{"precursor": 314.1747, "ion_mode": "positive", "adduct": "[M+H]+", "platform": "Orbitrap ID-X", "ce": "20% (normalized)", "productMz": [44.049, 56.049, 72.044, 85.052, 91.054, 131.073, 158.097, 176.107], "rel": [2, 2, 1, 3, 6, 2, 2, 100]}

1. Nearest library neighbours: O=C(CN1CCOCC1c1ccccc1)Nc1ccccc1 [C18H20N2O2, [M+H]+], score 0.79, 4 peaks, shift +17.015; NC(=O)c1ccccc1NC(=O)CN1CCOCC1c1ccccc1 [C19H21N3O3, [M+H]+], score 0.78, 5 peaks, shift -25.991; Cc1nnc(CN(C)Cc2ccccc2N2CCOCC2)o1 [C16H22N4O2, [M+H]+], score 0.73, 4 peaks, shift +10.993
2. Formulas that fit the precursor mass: C19H23NO3 (-1.2 ppm), C10H25FN5O3P (-1.5 ppm), C11H25ClFN5O2 (-2.1 ppm); 15 CHNOPSFCl formulas within 5 ppm
3. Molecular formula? C19H23NO3
4. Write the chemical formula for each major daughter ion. 176.107 C11H14NO+, 91.054 C7H7+, 85.052 C4H7NO+
5. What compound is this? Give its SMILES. c1ccccc1C(Oc1ccccc1OCC)C1CNCCO1
6. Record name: Reboxetine
